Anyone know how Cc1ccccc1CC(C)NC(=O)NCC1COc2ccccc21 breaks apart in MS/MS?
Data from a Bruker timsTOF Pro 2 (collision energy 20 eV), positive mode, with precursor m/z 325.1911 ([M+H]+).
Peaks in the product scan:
    133.066 : 999 [C9H9O+]
    150.092 : 871 [C9H12NO+]
    325.191 : 328 [C20H25N2O2+]
    133.102 : 154 [C10H13+]
    105.071 : 109 [C8H9+]
    150.129 : 38 [C10H16N+]
    193.098 : 29 [C10H13N2O2+]
    176.108 : 29 [C11H14NO+]
